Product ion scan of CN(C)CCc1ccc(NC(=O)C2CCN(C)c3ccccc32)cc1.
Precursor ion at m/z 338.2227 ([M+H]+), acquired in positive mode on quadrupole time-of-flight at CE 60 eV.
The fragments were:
Peak;peak_mz;RelativeIntensity
1;77.0388;3.5
2;91.0546;6.0
3;103.0543;3.1
4;104.0496;2.0
5;105.0704;4.0
6;106.0653;3.5
7;117.0577;15.6
8;118.0652;22.7
9;120.0809;7.9
10;129.0696;3.6
11;130.0654;32.5
12;131.0731;53.4
13;144.0809;6.5
14;146.0968;100.0
CCS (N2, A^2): 193.2
